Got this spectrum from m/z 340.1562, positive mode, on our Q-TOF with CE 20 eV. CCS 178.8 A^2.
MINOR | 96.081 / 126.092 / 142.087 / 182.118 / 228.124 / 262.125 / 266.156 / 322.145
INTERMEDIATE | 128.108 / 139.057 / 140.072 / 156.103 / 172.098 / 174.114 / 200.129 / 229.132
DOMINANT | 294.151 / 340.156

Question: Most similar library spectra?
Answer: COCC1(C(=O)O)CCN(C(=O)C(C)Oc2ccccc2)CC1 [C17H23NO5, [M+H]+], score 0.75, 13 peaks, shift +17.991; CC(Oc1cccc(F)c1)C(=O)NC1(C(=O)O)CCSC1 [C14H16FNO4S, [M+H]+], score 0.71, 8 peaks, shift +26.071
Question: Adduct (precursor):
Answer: [M+H]+
Question: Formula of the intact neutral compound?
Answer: C17H22FNO5
Question: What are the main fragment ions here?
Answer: 294.151 C16H21FNO3+, 174.114 C8H16NO3+, 139.057 C8H8FO+
Question: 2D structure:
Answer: COCC1(C(=O)O)CCN(C(=O)C(C)Oc2cccc(F)c2)CC1
